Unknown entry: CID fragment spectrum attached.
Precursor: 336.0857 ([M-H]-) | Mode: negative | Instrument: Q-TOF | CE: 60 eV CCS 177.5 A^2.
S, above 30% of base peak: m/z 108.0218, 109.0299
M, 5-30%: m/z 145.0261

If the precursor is [M-H]-, then M = 336.0857 + 1.0073 = 337.0930 Da.
formula_candidates=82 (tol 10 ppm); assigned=C17H14F3NO3; error=+1.2 ppm; rdbe=10
Working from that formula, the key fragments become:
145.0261 C7H4F3-, loss of C10H9NO3
109.0299 C6H5O2-, loss of C11H8F3NO
108.0218 C6H4O2-, loss of C11H9F3NO
Pretty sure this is N-[(2,3-dihydro-1,4-benzodioxin-2-yl)methyl]-4-(trifluoromethyl)benzamide, C17H14F3NO3, SMILES O=C(NCC1COc2ccccc2O1)c1ccc(C(F)(F)F)cc1.
